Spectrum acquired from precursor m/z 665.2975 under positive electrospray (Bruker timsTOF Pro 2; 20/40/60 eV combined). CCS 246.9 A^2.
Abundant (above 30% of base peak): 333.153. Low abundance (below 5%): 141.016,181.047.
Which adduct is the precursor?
[2M+H]+
Neutral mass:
332.1449
Empirical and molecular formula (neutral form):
C17H18F2N4O
